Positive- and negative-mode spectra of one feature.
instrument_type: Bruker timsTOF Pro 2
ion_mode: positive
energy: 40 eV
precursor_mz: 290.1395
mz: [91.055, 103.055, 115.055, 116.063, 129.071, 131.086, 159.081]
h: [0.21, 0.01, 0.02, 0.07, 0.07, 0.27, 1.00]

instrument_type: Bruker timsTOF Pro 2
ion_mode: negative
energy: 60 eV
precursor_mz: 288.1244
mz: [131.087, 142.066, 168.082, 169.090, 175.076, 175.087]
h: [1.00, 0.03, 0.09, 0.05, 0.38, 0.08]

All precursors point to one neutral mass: 289.1322 from 290.1395 as [M+H]+, 289.1317 from 288.1244 as [M-H]-.
Provide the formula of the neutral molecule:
C16H19NO4
Assign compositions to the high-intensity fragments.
from the [M+H]+ precursor, 159.081 C11H11O+; 131.086 C10H11+; 129.071 C10H9+; 116.063 C9H8+; 91.055 C7H7+
2D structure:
O=C(O)C1COCCN1C(=O)c1ccc2c(c1)CCCC2
